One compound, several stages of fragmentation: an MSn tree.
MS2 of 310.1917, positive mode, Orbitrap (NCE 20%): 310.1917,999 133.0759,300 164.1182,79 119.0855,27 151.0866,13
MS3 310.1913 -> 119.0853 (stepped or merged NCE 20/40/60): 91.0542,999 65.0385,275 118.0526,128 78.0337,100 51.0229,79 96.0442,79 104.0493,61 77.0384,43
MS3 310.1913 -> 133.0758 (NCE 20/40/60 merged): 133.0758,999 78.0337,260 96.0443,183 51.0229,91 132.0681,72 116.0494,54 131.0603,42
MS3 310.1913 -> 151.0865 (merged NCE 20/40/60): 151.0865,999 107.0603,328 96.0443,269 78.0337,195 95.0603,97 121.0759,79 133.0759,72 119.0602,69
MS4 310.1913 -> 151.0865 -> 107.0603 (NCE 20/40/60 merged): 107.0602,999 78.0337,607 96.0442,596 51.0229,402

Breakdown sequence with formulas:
C19H24N3O+ -(C10H13N3O)-> C9H11+
C19H24N3O+ -(C11H15NO)-> C8H9N2+
C19H24N3O+ -(C11H13N)-> C8H11N2O+ -(C2H4O)-> C6H7N2+
Adduct	[M+H]+
Formula	C19H23N3O
Smiles	CCC(C(=O)N(C)C1CN(c2ccccn2)C1)c1ccccc1
